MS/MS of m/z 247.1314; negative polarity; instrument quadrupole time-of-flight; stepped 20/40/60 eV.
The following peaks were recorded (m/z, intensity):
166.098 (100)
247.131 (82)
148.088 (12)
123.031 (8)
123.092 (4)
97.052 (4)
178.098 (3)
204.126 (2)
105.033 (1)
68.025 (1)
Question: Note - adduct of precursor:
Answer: [M-H]-
Question: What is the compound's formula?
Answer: C11H16N6O
Question: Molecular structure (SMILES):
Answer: [nH]1nc(CC(C)C)cc1C(=O)NCc1nnc[nH]1
